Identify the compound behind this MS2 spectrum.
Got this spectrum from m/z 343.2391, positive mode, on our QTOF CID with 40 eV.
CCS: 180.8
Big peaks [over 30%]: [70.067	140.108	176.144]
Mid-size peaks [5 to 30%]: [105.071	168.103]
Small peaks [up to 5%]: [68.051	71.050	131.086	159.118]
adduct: [M+H]+
formula: C21H30N2O2
smiles: c1cc(C)ccc1CC1CCCN1C(=O)C1CCCN1C(=O)CCC
